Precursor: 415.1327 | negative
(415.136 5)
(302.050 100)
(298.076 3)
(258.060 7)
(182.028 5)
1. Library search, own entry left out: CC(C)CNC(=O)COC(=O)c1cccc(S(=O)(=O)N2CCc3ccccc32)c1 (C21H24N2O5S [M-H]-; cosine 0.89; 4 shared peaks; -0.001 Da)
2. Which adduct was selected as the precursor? [M-H]-
3. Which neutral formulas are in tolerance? C21H24N2O5S (-1.5 ppm), C21H22ClFN4O2 (-3.7 ppm), C18H22F6O4 (-5.4 ppm); 192 CHNOPSFCl formulas within 10 ppm
4. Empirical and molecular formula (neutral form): C21H24N2O5S
5. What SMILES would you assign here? CC(C)(C)NC(=O)COC(=O)c1cccc(S(=O)(=O)N2CCc3ccccc32)c1
6. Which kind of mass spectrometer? Bruker timsTOF Pro 2
7. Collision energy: 20 eV
8. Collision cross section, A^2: 193.0
